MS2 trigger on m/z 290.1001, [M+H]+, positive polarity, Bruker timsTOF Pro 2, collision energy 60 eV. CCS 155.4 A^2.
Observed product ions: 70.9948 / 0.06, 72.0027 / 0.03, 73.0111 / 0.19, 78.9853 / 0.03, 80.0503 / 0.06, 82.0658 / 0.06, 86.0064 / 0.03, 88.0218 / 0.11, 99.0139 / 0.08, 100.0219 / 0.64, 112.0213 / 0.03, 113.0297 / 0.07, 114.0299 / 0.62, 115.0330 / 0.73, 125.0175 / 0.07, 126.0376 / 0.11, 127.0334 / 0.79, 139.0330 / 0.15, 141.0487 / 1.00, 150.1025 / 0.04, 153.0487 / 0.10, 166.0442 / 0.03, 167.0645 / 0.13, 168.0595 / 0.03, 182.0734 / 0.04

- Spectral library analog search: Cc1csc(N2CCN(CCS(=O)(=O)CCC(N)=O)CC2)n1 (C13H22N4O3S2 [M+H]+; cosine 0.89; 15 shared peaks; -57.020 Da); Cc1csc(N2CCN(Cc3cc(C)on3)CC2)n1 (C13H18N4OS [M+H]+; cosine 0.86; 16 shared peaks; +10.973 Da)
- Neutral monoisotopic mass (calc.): 289.0919
- Which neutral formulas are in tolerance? C8H20FN3O3S2 (-0.7 ppm), C11H19N3O2S2 (+3.3 ppm), C11H13F6NO (+9.3 ppm); 37 CHNOPSFCl formulas within 10 ppm
- Molecular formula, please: C11H19N3O2S2
- Product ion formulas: 141.0487 C6H9N2S+; 139.0330 C6H7N2S+; 127.0334 C5H7N2S+; 115.0330 C4H7N2S+; 100.0219 C4H6NS+
- Any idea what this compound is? 1-(2-methanesulfonylethyl)-4-(4-methyl-1,3-thiazol-2-yl)piperazine
- Inferred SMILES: Cc1csc(N2CCN(CCS(C)(=O)=O)CC2)n1
